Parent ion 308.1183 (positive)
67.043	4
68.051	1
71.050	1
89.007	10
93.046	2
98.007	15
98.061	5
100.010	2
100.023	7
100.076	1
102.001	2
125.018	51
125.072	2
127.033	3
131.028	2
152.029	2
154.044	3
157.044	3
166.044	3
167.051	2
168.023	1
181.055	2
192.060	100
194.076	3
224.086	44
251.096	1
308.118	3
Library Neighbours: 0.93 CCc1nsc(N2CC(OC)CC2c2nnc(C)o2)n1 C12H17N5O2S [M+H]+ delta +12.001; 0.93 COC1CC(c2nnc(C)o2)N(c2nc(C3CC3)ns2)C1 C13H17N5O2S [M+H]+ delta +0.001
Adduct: [M+H]+
Formula: C13H17N5O2S
Smiles: COC1CC(c2nc(C)no2)N(c2nc(C3CC3)ns2)C1
Instrument: Bruker timsTOF Pro 2
Collision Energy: 40 eV
Ccs: 169.2
